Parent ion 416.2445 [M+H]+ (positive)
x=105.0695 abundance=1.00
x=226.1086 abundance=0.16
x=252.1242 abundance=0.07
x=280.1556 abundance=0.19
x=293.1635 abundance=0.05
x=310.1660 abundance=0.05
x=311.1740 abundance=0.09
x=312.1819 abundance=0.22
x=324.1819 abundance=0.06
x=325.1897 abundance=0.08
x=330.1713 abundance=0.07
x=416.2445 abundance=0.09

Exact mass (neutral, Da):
415.2372
What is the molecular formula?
C25H29N5O
Count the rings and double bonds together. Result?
14
Proposed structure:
COCC1CCN(c2nnc(-c3cn(C)c4ccccc34)n2CCc2ccccc2)C1
MS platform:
Orbitrap ID-X
CE:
45% (normalized)
